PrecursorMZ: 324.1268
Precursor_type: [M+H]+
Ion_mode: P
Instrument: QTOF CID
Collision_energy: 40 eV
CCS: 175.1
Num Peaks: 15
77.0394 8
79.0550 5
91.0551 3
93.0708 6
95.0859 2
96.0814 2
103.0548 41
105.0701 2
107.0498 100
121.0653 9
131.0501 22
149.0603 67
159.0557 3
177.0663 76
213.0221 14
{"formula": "C16H21NO4S", "smiles": "C(=O)(O)CCc1ccc(S(=O)(=O)N2CCC(C)=C(C)C2)cc1"}
